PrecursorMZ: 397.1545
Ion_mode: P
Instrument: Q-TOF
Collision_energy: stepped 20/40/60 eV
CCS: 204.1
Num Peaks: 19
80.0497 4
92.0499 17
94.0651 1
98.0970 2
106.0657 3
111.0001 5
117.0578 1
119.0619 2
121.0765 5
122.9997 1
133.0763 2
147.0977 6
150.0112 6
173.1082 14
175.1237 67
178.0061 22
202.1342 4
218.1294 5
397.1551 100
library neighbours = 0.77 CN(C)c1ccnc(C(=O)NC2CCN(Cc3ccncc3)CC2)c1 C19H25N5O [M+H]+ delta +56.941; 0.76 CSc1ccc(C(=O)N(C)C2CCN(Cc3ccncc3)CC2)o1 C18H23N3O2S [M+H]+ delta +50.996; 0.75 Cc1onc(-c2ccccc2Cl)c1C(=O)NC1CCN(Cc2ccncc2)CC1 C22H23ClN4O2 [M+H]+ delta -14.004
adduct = [M+H]+
formula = C20H21ClN6O
fragments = 175.1237 C11H15N2+; 173.1082 C11H13N2+; 92.0499 C6H6N+
smiles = C1CC(NC(=O)c2cn(-c3cccc(Cl)c3)nn2)CCN1Cc1ccncc1
